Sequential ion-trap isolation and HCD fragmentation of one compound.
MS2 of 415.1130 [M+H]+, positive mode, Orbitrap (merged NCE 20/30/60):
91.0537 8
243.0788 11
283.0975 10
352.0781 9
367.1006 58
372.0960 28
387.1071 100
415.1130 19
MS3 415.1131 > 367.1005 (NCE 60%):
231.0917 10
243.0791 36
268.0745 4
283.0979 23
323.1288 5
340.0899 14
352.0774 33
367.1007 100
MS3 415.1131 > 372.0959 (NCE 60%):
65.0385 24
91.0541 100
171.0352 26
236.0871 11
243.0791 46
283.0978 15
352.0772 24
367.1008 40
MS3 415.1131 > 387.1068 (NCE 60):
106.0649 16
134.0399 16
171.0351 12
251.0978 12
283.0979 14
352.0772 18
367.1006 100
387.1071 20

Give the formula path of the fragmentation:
C22H16FN6S+ -(FHN2)-> C22H15N4S+
C22H16FN6S+ -(HN3)-> C22H15FN3S+
C22H16FN6S+ -(N2)-> C22H16FN4S+
Formula	C22H15FN6S
Smiles	Cc1ccc(-n2nnnc2-c2cnc(-c3cccs3)nc2-c2ccccc2F)cc1
